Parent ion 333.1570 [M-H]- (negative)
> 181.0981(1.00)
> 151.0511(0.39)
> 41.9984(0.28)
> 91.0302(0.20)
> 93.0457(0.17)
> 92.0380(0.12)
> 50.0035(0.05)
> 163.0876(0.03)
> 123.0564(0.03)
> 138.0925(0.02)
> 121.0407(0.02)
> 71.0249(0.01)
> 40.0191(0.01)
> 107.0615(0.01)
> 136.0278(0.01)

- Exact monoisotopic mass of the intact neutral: 334.1641
- Proposed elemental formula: C16H22N4O4
- What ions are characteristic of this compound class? 41.9984 = cyanate
- Compound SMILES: COC(=O)c1cccc(NC(=O)CNC2(C(N)=O)CCCCC2)n1
- MS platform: Orbitrap ID-X, MSn scans merged into one pseudo-MS2
- Collision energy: stepped or merged NCE 15/20/40/60
